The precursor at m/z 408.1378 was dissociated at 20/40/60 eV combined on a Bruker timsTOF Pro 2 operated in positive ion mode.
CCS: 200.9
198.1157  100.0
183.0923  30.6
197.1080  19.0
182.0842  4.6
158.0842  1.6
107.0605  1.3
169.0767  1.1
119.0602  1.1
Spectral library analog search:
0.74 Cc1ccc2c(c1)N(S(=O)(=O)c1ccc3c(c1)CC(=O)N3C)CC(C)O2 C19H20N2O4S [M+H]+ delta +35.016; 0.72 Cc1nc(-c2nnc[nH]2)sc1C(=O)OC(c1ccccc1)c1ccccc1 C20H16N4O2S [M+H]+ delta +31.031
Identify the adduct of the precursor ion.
[M+H]+
Formula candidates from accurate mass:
C22H21N3O3S (+0.4 ppm), C15H31Cl2NO5S (+1.3 ppm), C15H18FN9O2S (+4.2 ppm), C24H19F2NO3 (-6.8 ppm), C12H24F2N3O8P (+8.9 ppm); 158 CHNOPSFCl formulas within 10 ppm
Which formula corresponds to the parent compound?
C22H21N3O3S
Which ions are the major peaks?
197.1080 C13H13N2+, 183.0923 C12H11N2+
Single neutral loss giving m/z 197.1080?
C9H9NO3S
Molecular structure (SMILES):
Cc1ccc(Nc2ccccc2NS(=O)(=O)c2ccc3c(c2)CCC(=O)N3)cc1
